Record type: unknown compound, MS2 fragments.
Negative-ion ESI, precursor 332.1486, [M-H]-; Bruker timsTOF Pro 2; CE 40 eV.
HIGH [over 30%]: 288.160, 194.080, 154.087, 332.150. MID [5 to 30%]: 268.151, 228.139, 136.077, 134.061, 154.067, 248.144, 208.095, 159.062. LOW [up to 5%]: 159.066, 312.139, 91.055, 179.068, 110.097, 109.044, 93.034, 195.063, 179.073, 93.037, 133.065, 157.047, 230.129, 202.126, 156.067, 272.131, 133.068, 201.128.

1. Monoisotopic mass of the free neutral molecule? 333.1552
2. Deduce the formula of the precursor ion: C16H21F3NO3-
3. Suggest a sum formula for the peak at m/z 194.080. C8H11F3NO-
4. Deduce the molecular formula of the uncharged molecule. C16H22F3NO3
5. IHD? 5
6. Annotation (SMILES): C(F)(F)(F)C1CCCC(C(=O)N2CCC3(CC2)CC3C(=O)O)C1
